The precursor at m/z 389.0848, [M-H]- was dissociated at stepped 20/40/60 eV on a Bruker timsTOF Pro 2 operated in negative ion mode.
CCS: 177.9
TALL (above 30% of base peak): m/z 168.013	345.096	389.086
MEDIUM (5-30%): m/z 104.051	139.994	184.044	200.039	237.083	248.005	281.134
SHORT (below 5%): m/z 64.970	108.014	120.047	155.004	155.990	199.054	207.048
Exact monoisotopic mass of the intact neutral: 390.0919. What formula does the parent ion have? C15H21N2O6S2-. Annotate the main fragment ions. 345.096 C14H21N2O4S2-; 248.005 C8H10NO4S2-; 168.013 C7H6NO2S-; 139.994 C6H4O2S-; 104.051 C7H6N-. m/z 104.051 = C7H6N-. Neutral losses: CO2 (carbon dioxide) to 345.096. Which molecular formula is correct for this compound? C15H22N2O6S2. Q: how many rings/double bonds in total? 6. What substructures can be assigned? carboxylic acid, sulfonamide, benzene ring, piperidine. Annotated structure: CC1CC(C(=O)O)CN(S(=O)(=O)c2ccc(S(=O)(=O)N(C)C)cc2)C1.
